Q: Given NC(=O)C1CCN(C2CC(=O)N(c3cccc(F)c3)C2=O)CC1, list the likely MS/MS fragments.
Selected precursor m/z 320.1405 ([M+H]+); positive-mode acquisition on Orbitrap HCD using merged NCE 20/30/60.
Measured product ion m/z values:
Intense (>30%): 303.114 [C16H16FN2O3+]; 320.141 [C16H19FN3O3+]
Moderate (5-30%): 93.057 [C6H7N+]; 275.119 [C15H16FN2O2+]; 192.046 [C10H7FNO2+]; 221.072 [C11H10FN2O2+]; 82.065 [C5H8N+]; 83.073 [C5H9N+]; 55.054 [C4H7+]; 181.097 [C9H13N2O2+]; 164.051 [C9H7FNO+]; 110.060 [C6H8NO+]
